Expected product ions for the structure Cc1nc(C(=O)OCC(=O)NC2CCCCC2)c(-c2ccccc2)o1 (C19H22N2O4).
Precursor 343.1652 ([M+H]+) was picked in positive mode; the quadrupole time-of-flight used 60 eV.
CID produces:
77.0388   329 [C6H5+]
89.0386   21
103.0546   324
105.0336   1000
130.0657   319 [C9H8N+]
158.0607   63 [C10H8NO+]
186.0556   45 [C11H8NO2+]
CCS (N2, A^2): 188.7
